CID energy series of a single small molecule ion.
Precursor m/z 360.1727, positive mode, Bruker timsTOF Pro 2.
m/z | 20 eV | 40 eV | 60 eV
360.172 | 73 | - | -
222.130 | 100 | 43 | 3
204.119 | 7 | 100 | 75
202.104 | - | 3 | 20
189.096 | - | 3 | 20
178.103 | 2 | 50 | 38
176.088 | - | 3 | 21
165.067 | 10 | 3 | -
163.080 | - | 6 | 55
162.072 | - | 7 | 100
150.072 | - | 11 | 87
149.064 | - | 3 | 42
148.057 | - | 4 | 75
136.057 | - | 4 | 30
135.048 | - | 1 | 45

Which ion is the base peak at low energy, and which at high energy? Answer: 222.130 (C13H17FNO+) and 162.072 (C10H9FN+), respectively.
Fragmented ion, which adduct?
[M+H]+
Annotate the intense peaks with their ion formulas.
222.130 C13H17FNO+; 204.119 C13H15FN+; 202.104 C13H13FN+; 189.096 C12H12FN+; 178.103 C11H13FN+; 176.088 C11H11FN+; 163.080 C10H10FN+; 162.072 C10H9FN+
Based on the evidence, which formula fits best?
C19H22FN3O3
Which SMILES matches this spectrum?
CC(NC(=O)c1ncccc1O)c1cc(F)ccc1N1CCC(O)CC1
